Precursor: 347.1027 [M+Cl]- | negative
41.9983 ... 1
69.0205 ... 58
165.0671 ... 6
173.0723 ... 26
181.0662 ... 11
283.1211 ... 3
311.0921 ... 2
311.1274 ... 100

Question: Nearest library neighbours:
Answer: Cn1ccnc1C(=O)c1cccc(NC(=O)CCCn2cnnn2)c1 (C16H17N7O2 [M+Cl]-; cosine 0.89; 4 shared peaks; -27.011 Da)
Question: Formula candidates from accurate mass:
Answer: C7H17F5N6O2 (-0.1 ppm), C15H16N6O2 (-0.6 ppm), C13H29O2PS2 (-4.4 ppm); 23 CHNOPSFCl formulas within 5 ppm
Question: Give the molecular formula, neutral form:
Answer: C15H16N6O2
Question: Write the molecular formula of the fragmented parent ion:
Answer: C15H16ClN6O2-
Question: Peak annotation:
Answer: 311.1274 C15H15N6O2-, 173.0723 C10H9N2O-, 69.0205 CHN4-
Question: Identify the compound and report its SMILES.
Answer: Cc1cc(=O)[nH]c2cc(NC(=O)CCCn3cnnn3)ccc12
Question: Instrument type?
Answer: Orbitrap ID-X
Question: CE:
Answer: 20% (normalized)
